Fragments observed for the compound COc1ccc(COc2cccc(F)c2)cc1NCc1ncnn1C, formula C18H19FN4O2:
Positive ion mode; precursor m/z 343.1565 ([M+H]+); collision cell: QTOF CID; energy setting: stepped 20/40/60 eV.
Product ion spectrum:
84.0558 / 0.19 C3H6N3+
134.0607 / 0.56
136.0759 / 0.08 C8H10NO+
148.0763 / 0.23
149.0836 / 0.14
200.1065 / 0.23 C13H14NO+
231.1250 / 1.00
260.1088 / 0.16 C15H15FNO2+
